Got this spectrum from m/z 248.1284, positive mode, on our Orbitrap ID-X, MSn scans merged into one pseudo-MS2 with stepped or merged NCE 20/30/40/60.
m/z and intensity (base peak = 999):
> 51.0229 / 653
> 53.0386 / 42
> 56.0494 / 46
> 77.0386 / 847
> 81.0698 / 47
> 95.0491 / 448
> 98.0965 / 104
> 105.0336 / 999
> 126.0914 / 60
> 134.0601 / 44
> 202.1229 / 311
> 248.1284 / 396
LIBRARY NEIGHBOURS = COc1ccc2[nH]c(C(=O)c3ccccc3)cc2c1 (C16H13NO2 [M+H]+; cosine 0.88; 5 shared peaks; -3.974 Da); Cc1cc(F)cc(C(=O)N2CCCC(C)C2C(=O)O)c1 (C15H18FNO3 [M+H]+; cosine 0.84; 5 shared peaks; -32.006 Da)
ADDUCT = [M+H]+
CANDIDATE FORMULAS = C14H17NO3 (+1.1 ppm), C12H19F2NS (+2.0 ppm), C9H18ClN5O (+4.6 ppm); 5 CHNOPSFCl formulas within 5 ppm
FORMULA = C14H17NO3
SMILES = CC1(C(=O)O)CCN(C(=O)c2ccccc2)CC1
